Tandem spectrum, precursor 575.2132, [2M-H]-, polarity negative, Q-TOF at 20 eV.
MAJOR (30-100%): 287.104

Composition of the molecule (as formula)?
C15H16N2O4
